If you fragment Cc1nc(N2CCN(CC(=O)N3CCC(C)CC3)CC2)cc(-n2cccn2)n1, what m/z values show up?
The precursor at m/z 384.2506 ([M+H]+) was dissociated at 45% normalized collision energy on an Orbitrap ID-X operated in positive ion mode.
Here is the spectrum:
82.0647: 9
176.0929: 11
200.0927: 2
202.1084: 100
226.1085: 2
228.1242: 42
257.1507: 55
